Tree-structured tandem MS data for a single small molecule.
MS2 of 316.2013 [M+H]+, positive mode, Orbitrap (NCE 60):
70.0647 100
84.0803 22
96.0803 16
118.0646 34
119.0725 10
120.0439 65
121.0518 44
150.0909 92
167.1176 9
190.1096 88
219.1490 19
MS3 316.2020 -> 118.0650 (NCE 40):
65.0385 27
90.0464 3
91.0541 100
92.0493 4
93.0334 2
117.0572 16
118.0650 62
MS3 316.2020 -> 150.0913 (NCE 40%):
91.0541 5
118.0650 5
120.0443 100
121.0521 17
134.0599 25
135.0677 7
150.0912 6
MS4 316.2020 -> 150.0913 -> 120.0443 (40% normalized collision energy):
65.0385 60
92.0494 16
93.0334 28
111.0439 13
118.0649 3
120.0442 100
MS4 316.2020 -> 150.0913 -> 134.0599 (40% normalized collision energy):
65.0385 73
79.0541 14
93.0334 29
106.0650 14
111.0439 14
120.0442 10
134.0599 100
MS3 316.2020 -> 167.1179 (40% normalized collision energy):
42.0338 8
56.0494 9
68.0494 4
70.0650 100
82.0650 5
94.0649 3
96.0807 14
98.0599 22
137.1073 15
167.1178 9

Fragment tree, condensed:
C18H26N3O2+ -(C10H18N2O2)-> C8H8N+
C18H26N3O2+ -(C9H14N2O)-> C9H12NO+ -(C2H6)-> C7H6NO+
C18H26N3O2+ -(C9H14N2O)-> C9H12NO+ -(CH4)-> C8H8NO+
C18H26N3O2+ -(C9H11NO)-> C9H15N2O+
Provide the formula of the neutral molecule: C18H25N3O2. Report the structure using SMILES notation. COc1ccccc1N1CCN(C2CCN(C3CC3)C2=O)CC1. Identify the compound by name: 1-cyclopropyl-3-[4-(2-methoxyphenyl)piperazin-1-yl]pyrrolidin-2-one.
